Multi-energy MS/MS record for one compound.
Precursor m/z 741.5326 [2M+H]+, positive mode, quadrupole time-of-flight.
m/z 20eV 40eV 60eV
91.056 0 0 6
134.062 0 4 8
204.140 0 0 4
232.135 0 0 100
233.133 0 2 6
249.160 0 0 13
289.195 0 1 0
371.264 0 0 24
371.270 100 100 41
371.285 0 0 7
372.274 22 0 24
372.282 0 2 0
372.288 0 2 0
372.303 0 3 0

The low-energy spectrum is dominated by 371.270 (C23H35N2O2+), the high-energy spectrum by 232.135 (C14H18NO2+).
formula	C23H34N2O2
smiles	CC1CN(C(=O)c2ccc(CNC3CCCCC3C3CC3)cc2)CC(C)O1
